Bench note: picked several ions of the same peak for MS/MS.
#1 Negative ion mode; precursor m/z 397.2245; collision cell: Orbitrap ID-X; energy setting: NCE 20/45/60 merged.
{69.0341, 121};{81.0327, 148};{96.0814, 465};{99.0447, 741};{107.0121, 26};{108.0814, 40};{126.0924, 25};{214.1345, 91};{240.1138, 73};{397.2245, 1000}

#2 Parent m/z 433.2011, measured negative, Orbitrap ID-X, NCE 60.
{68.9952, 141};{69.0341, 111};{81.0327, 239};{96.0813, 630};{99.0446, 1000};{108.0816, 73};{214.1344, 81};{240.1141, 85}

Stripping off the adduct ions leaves 398.2318 from 397.2245 as [M-H]-; 398.2317 from 433.2011 as [M+Cl]-.
{"formula": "C22H30N4O3", "fragments": "from the [M-H]- precursor, 214.1345 C13H16N3-; 99.0447 C5H7O2-; 96.0814 C6H10N-; 81.0327 C3H3N3-; 69.0341 C4H5O-", "smiles": "CC(C)c1ccc(Cn2nccc2NC(=O)N2CCOC3(CCCOC3)C2)cc1"}
